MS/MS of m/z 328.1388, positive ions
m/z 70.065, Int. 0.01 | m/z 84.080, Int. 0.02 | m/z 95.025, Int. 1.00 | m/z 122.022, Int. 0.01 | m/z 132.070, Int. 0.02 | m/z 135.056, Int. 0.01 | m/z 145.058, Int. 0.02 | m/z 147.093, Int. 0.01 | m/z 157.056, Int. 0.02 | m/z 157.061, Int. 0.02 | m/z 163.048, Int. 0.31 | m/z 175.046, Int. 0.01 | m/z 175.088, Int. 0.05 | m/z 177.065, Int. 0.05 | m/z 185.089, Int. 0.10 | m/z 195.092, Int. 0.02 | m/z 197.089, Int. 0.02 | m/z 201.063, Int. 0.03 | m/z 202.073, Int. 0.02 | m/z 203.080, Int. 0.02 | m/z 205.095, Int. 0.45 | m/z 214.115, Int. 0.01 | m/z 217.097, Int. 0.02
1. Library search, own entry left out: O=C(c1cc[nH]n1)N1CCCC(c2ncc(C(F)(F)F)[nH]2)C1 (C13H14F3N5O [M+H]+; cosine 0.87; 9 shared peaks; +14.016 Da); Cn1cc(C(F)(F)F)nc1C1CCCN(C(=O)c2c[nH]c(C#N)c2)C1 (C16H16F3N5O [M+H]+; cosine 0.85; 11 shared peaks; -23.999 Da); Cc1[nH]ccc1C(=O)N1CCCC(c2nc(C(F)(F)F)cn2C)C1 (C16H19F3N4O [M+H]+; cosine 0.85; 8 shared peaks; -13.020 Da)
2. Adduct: [M+H]+
3. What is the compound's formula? C14H16F3N5O
4. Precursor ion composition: C14H17F3N5O+
5. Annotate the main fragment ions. 205.095 C9H12F3N2+; 185.089 C9H11F2N2+; 177.065 C7H8F3N2+; 175.088 C10H11N2O+; 163.048 C6H6F3N2+; 95.025 C4H3N2O+
6. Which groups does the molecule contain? amide, piperidine, imidazole, pyrazole, trifluoromethyl
7. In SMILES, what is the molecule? Cn1cc(C(F)(F)F)nc1C1CCCN(C(=O)c2cc[nH]n2)C1
8. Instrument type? Bruker timsTOF Pro 2
9. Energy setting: 60 eV
10. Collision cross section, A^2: 166.5
